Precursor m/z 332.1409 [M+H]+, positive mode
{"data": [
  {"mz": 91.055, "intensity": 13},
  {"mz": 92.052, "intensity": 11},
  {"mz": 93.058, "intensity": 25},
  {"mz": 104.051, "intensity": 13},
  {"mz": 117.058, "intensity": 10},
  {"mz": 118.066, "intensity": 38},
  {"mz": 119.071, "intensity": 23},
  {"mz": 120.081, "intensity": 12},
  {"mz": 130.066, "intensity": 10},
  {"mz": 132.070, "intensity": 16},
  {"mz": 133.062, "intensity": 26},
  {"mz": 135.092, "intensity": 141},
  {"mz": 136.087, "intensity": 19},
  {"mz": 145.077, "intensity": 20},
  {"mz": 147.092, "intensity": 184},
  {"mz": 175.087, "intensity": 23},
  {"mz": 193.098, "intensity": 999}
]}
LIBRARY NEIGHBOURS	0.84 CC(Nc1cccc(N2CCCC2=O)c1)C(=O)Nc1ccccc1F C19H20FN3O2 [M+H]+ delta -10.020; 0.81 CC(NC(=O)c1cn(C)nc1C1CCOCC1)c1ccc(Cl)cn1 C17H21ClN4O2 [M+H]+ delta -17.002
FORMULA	C17H18FN3O3
GROUPS	amide; alcohol; aniline nitrogen; benzene ring; aryl fluoride
SMILES	CC(Nc1cccc(NC(=O)CO)c1)C(=O)Nc1cccc(F)c1
NAME	N-(3-fluorophenyl)-2-{[3-(2-hydroxyacetamido)phenyl]amino}propanamide
INSTRUMENT	Bruker timsTOF Pro 2
COLLISION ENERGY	20/40/60 eV combined
CCS	185.2
